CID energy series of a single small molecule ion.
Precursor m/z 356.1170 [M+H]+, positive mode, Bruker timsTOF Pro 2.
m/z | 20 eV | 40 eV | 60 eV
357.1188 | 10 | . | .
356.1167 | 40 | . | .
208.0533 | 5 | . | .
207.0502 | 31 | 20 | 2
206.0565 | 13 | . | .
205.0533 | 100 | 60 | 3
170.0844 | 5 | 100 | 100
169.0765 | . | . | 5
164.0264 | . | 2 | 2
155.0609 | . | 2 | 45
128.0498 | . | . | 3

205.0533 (C11H10ClN2+) dominates at low energy and 170.0844 (C11H10N2+) at high energy.
Fragment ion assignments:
205.0533 C11H10ClN2+; 170.0844 C11H10N2+; 155.0609 C10H7N2+
Formula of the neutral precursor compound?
C19H18ClN3O2
What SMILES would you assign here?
c1ccccc1OCC(=O)NC(c1ccc(Cl)cc1)c1nccn1C
